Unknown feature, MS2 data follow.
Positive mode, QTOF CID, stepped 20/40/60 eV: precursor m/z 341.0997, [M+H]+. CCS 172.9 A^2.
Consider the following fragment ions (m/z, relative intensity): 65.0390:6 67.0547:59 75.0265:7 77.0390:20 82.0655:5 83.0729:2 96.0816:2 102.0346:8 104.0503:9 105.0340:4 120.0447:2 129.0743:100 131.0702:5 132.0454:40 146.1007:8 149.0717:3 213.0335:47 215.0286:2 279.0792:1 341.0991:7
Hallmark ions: 77.0390 = phenyl
Which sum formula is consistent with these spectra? C15H20N2O3S2
How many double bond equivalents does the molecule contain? 7
Which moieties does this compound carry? sulfonamide; thioether; benzene ring
Putative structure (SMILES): CCSC1CCC(NS(=O)(=O)Cc2noc3ccccc23)C1
Library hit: 1-(1,2-benzoxazol-3-yl)-N-[3-(ethylsulfanyl)cyclopentyl]methanesulfonamide
